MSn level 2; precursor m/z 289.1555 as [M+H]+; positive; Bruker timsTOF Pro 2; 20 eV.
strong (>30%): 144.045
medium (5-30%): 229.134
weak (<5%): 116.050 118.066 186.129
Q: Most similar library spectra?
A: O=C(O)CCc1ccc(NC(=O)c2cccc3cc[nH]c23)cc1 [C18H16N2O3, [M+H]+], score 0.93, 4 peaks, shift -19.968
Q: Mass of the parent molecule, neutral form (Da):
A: 288.1474
Q: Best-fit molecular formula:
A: C16H20N2O3
Q: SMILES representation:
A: C(C(C)C)C(NC(=O)c1cc2ccccc2[nH]1)C(=O)OC
